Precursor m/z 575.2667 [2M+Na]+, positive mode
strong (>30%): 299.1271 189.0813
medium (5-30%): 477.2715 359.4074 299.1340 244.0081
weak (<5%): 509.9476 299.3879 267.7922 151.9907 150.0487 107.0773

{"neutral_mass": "276.1386", "formula": "C14H17FN4O", "instrument": "Bruker timsTOF Pro 2", "collision_energy": "60 eV", "ccs": "234.6"}
